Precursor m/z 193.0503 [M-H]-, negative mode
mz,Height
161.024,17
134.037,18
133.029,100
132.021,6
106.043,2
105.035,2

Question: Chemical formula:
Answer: C10H10O4
Question: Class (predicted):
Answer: Cinnamic acids and derivatives
Question: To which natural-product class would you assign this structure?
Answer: Shikimates and Phenylpropanoids / Phenylpropanoids (C6-C3)
Question: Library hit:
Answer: Methyl caffeate
Question: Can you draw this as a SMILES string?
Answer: C(=Cc1ccc(O)c(O)c1)C(=O)OC
Question: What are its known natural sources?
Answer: Actaea racemosa, Phellodendron chinense and 21 more
Question: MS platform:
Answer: Orbitrap ID-X
Question: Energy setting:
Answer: NCE 60
